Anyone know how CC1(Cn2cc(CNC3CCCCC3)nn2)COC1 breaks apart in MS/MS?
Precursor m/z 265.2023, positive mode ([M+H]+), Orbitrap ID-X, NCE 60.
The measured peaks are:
strong (>30%): 43.0177 [C2H3O+] 55.0540 [C4H7+] 66.0335 68.0491 [C4H6N+]
medium (5-30%): 41.0384 [C3H5+] 42.0337 [C2H4N+] 54.0336 [C3H4N+] 56.0492 [C3H6N+] 67.0539 [C5H7+] 79.0539 [C6H7+] 81.0695 [C6H9+] 83.0601 83.0852 [C6H11+] 91.0538 93.0570 94.0648
